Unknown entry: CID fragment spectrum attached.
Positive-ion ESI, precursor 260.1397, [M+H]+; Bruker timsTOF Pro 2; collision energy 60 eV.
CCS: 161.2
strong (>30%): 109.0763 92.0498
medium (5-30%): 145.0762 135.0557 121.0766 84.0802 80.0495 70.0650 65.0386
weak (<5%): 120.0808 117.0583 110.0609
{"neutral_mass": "259.1321", "precursor_ion": "C14H18N3O2+", "fragments": "121.0766 C7H9N2+, 109.0763 C6H9N2+, 92.0498 C6H6N+, 80.0495 C5H6N+, 65.0386 C5H5+", "formula": "C14H17N3O2", "rdbe": "8", "groups": "amide; lactam; pyridine", "name": "1-cyclopropyl-N-(6-methylpyridin-2-yl)-5-oxopyrrolidine-3-carboxamide", "smiles": "Cc1cccc(NC(=O)C2CC(=O)N(C3CC3)C2)n1"}
